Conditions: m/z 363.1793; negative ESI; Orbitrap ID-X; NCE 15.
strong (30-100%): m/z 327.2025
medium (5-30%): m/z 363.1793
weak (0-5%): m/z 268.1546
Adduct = [M+Cl]-
Formula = C15H28N4O4
Name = Peramivir
Smiles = CCC(CC)C(NC(C)=O)C1C(N=C(N)N)CC(C(=O)O)C1O
